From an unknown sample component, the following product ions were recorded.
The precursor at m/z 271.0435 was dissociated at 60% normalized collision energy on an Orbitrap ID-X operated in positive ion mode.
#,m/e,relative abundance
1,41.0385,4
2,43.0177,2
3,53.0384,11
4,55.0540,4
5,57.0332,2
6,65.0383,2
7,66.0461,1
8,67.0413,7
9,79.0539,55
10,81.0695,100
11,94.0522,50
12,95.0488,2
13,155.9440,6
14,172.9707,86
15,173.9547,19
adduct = [M+H]+
formula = C11H15BrN2O
smiles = OC1CCC(Nc2ccc(Br)cn2)CC1
